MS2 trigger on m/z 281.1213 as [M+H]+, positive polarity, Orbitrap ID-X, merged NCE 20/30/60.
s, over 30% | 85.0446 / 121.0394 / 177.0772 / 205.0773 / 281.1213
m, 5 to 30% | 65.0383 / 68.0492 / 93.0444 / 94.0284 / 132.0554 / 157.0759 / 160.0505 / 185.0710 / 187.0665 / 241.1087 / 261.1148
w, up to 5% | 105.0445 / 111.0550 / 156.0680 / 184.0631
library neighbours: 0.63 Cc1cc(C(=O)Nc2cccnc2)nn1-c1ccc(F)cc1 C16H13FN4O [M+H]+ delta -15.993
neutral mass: 280.1136
candidate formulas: C8H20N6OS2 (+0.1 ppm), C15H18ClFN2 (-0.8 ppm), C12H21FO4S (-1.6 ppm), C13H14F2N4O (+1.6 ppm), C12H19ClF2N2O (-4.9 ppm); 10 CHNOPSFCl formulas within 5 ppm
formula: C13H14F2N4O
